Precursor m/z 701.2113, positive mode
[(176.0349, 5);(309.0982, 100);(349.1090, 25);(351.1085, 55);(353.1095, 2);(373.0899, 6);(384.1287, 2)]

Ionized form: [2M+H]+. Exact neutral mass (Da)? 350.1015. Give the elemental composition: C18H14N4O4. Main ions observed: 351.1085 C18H15N4O4+, 309.0982 C16H13N4O3+, 176.0349 C9H6NO3+. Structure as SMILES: Cc1nc(-c2cccc(NC(=O)c3cccc4c3oc(=O)n4C)c2)no1. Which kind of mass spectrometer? Bruker timsTOF Pro 2. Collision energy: 40 eV. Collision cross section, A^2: 247.2.
